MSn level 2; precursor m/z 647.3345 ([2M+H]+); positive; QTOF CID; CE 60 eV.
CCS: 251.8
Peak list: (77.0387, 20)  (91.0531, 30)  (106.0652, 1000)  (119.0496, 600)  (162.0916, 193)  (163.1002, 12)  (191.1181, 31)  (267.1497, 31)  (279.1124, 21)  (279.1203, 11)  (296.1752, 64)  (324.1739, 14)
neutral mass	323.1634
precursor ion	C38H43N6O4+
fragments	162.0916 C10H12NO+; 119.0496 C8H7O+; 106.0652 C7H8N+
formula	C19H21N3O2
groups	amide; lactam; tertiary amine; benzene ring
smiles	c1cc(CN2CC(=O)Nc3ccccc3C2)cc(C(=O)N(C)C)c1
name	N,N-dimethyl-3-[(2-oxo-2,3,4,5-tetrahydro-1H-1,4-benzodiazepin-4-yl)methyl]benzamide
